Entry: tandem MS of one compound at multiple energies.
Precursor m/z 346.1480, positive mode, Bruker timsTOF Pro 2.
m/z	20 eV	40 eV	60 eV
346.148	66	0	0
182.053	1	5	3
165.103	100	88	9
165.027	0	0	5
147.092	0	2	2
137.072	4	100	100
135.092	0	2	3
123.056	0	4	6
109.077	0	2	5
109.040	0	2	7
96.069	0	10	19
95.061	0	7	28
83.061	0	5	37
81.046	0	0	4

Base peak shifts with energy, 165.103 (C9H13N2O+) first, then 137.072 (C7H9N2O+) at the top of the ramp.
1. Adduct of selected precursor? [M+H]+
2. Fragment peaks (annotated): 165.103 C9H13N2O+; 137.072 C7H9N2O+; 83.061 C4H7N2+
3. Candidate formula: C17H17F2N5O
4. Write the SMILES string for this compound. Cn1ccnc1C1OCCCC1Nc1ncnc2cc(F)c(F)cc12
5. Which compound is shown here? 6,7-difluoro-N-[(2S,3S)-2-(1-methyl-1H-imidazol-2-yl)oxan-3-yl]quinazolin-4-amine
